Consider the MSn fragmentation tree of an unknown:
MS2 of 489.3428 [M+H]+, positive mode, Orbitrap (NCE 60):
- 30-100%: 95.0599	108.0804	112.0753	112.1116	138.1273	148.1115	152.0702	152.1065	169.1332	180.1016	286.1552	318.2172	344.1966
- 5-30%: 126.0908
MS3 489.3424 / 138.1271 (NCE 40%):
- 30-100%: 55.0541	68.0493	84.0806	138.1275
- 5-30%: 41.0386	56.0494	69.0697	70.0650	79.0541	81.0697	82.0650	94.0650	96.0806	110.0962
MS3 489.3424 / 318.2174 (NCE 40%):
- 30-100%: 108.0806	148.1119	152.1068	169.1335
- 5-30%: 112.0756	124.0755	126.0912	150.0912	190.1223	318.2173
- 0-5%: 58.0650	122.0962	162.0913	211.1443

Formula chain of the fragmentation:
C27H45N4O4+, minus C18H29N3O4 gives C9H16N+
C27H45N4O4+, minus C9H17NO2 gives C18H28N3O2+
Formula: C27H44N4O4
Smiles: CCOC(=O)c1[nH]c(C)c(CCC(=O)N2CCCC(C(=O)NCCCN3CCCCCC3)C2)c1C
